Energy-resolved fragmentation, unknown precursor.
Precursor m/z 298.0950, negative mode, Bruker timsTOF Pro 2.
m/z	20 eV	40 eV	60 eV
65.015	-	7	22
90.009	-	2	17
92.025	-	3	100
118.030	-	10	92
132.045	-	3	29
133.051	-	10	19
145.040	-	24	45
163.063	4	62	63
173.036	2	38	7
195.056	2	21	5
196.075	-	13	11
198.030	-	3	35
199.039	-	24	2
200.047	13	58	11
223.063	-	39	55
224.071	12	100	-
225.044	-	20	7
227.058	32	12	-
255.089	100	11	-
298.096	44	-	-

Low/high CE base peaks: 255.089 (C13H11N4O2-) / 92.025 (C4H2N3-).
1. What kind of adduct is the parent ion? [M-H]-
2. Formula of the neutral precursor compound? C14H13N5O3
3. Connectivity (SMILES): COCc1ncc(-c2noc(-c3cccc(O)c3)n2)c(N)n1
